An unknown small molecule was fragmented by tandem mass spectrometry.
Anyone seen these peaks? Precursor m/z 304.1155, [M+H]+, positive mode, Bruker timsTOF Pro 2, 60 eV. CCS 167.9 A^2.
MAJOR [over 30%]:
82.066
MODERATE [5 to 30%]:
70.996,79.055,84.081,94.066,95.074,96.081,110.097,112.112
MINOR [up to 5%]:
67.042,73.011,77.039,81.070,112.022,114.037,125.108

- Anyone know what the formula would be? C12H21N3O2S2
- Which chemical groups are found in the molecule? tertiary amine; sulfonamide; pyrrolidine; thiazole
- Name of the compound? 2,4-dimethyl-N-(1,4,4-trimethylpyrrolidin-3-yl)-1,3-thiazole-5-sulfonamide
- Structure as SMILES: Cc1nc(C)c(S(=O)(=O)NC2CN(C)CC2(C)C)s1
